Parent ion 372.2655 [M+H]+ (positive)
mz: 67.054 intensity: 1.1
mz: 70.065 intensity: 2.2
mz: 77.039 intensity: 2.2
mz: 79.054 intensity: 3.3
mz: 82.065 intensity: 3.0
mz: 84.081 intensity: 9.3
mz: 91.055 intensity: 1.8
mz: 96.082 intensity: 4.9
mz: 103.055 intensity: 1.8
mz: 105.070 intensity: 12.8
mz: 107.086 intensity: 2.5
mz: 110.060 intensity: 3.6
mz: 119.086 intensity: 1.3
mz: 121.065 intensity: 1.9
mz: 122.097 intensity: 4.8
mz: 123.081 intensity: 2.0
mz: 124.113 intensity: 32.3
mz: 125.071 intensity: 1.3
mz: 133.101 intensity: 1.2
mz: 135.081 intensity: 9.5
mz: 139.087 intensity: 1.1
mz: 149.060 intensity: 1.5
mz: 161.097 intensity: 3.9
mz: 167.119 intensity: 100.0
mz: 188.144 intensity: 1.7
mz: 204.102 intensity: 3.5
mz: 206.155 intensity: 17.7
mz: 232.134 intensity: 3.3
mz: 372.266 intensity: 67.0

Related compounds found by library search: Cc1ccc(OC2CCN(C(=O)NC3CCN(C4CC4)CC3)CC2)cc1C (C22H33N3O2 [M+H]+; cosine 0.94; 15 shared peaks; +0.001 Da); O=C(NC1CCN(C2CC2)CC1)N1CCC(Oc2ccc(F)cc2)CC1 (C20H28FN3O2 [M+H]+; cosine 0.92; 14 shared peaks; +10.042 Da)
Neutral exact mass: 371.2573
What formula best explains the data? C22H33N3O2
Fragment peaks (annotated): 206.155 C13H20NO+; 167.119 C9H15N2O+; 124.113 C8H14N+
Informative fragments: 84.081 = tetrahydropyridinium (piperidine type)
Structure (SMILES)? Cc1ccc(C)c(OC2CCN(C(=O)NC3CCN(C4CC4)CC3)CC2)c1
Instrument: Bruker timsTOF Pro 2
Energy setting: 20/40/60 eV combined
Collision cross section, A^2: 202.2
